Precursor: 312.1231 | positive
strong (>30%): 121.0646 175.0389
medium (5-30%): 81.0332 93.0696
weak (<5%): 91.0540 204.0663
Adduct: [M+H-H2O]+
Formula: C18H19NO5
Fragments: 175.0389 C10H7O3+, 121.0646 C8H9O+, 93.0696 C7H9+, 91.0540 C7H7+, 81.0332 C5H5O+
Groups: amide; alcohol; methoxy; benzene ring; furan
Smiles: COc1cccc2cc(C(=O)NCC(C)(O)Cc3ccco3)oc12
Instrument: Orbitrap ID-X
Collision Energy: NCE 30
